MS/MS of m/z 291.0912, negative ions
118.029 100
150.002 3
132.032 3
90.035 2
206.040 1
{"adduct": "[M-H]-", "candidate_formulas": "C13H16N4O2S (-3.2 ppm), C21H12N2 (-5.4 ppm), C9H19ClF2N2O4 (-5.7 ppm), C9H17F4N2O2P (+7.2 ppm); 42 CHNOPSFCl formulas within 10 ppm", "formula": "C13H16N4O2S", "groups": "amide; phenol; benzene ring", "smiles": "c1(-c2nnc(N(C)CCC(=O)NC)s2)ccc(O)cc1", "instrument": "Bruker timsTOF Pro 2", "collision_energy": "40 eV", "ccs": "174.3"}
